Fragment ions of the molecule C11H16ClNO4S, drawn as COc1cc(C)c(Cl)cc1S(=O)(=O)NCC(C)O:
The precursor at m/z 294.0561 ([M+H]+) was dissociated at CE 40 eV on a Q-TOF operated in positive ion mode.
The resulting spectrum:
strong (>30%): 91.054 [C7H7+] 125.016 [C7H6Cl+]
medium (5-30%): 89.039 [C7H5+] 107.050 [C7H7O+] 108.058 127.031 [C7H8Cl+] 140.003
